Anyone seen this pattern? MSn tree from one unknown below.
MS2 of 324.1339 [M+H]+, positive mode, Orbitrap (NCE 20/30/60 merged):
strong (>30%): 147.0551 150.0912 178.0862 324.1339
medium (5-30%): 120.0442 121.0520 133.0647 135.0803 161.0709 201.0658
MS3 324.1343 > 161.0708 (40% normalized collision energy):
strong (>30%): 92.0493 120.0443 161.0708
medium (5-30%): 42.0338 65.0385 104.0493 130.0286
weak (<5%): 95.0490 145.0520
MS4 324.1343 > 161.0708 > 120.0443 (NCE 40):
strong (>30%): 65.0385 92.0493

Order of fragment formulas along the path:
C18H18N3O3+ -(C9H9NO2)-> C9H9N2O+ -(C2H3N)-> C7H6NO+
Formula	C18H17N3O3
Name	N-(2-methoxyphenyl)-2-(4-oxoquinazolin-3(4H)-yl)propanamide
Smiles	COc1ccccc1NC(=O)C(C)n1cnc2ccccc2c1=O
